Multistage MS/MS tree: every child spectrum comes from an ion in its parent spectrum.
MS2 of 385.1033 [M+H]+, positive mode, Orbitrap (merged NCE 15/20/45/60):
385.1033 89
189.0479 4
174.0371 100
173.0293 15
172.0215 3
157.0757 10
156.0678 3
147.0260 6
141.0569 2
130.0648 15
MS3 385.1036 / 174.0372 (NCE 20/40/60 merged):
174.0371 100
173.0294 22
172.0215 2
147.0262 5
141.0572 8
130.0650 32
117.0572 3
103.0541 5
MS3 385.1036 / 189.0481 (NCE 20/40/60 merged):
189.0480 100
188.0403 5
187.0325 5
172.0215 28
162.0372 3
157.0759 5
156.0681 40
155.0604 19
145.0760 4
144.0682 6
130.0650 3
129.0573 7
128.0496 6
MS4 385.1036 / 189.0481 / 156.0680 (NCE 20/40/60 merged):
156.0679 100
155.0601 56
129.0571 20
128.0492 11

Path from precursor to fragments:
C20H21N2O2S2+, minus C10H13NO2S gives C10H8NS+
C20H21N2O2S2+, minus C10H12O2S gives C10H9N2S+, minus HS gives C10H8N2+
Q: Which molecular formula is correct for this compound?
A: C20H20N2O2S2
Q: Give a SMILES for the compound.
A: O=S(=O)(NCc1cccnc1-c1cccs1)c1ccc2c(c1)CCCC2
